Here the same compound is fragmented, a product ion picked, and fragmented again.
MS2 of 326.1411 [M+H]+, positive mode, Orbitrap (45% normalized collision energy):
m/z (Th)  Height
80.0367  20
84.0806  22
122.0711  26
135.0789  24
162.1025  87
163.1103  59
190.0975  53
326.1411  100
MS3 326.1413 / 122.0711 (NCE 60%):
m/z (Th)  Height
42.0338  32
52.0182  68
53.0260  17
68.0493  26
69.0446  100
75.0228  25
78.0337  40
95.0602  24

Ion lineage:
C17H17FN5O+, minus C11H9FN2O gives C6H8N3+
Formula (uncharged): C17H16FN5O
Molecular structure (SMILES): Fc1ccccc1-c1noc(-c2cncnc2N2CCCCC2)n1
